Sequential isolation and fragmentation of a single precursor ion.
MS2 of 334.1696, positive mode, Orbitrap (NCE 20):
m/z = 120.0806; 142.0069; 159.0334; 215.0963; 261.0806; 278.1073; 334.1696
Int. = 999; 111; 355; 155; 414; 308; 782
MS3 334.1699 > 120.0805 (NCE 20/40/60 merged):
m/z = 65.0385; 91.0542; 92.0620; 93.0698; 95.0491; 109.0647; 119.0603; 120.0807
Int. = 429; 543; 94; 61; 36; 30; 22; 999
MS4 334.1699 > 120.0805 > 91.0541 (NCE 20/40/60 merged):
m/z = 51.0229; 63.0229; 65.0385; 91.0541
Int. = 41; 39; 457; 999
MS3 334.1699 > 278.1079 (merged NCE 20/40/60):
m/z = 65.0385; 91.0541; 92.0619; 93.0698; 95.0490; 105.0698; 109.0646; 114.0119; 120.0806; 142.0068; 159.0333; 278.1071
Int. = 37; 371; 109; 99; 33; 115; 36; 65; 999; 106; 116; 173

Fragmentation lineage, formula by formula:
C16H24N5OS+ -(C8H14N4OS)-> C8H10N+ -(CH3N)-> C7H7+
C16H24N5OS+ -(C4H8)-> C12H16N5OS+
ADDUCT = [M+H]+
FORMULA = C16H23N5OS
SMILES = Cc1ccc(CNn2cnnc2SCC(=O)NC(C)(C)C)cc1
